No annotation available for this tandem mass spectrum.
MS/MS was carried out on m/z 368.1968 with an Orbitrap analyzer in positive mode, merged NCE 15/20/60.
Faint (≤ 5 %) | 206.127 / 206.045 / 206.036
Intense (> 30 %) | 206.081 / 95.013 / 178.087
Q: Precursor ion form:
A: [M+H]+
Q: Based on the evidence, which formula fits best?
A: C21H25N3O3
Q: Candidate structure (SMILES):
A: CN1CCN(C(=O)C2CCCCN2C(=O)c2ccco2)Cc2ccccc21
